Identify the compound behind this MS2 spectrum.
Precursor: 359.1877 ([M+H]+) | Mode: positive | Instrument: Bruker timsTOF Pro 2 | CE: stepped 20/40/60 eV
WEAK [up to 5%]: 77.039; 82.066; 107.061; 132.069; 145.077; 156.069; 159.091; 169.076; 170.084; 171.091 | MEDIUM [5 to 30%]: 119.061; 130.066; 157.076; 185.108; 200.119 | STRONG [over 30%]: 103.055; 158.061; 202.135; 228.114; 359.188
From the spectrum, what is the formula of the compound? C22H22N4O
Predicted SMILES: Cc1ccc2cc(C(=O)N3CCC(c4nc5ccccc5[nH]4)CC3)[nH]c2c1
